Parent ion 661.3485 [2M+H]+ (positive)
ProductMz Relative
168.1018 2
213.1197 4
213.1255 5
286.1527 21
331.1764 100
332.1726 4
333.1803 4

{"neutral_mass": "330.1692", "formula": "C17H22N4O3", "precursor_ion": "C34H45N8O6+", "smiles": "COCC1(C(N)=O)CCCN1C(=O)CCn1cnc2ccccc21", "instrument": "Bruker timsTOF Pro 2", "collision_energy": "stepped 20/40/60 eV", "ccs": "248.4"}
